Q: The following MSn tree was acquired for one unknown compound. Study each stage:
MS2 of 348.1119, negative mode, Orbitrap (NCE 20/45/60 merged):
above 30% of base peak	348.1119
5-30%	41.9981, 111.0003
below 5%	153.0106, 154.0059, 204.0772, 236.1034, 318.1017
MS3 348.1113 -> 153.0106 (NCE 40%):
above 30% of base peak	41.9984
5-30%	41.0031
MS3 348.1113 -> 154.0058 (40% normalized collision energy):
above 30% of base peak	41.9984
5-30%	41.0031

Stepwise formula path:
C17H19ClN3O3- -(C9H13N3O2)-> C8H6ClO-
C17H19ClN3O3- -(C10H14N2O2)-> C7H5ClNO-
- Precursor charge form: [M-H]-
- Neutral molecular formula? C17H20ClN3O3
- SMILES: COCCn1cc(C2OCCC2NC(=O)c2ccc(Cl)cc2)cn1
